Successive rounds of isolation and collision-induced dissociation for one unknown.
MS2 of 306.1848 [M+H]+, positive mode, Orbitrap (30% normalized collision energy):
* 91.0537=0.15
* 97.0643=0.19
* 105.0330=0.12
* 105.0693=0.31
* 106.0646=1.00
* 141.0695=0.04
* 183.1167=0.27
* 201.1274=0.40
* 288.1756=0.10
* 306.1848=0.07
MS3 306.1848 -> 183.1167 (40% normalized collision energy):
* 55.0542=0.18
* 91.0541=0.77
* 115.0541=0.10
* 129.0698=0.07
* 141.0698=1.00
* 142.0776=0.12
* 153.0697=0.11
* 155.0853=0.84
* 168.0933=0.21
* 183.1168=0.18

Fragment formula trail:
C21H24NO+ -(C7H9NO)-> C14H15+
Question: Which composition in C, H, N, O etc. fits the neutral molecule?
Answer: C21H23NO
Question: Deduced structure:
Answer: CC12CCCC(=O)C1C(c1ccccc1)NC2c1ccccc1
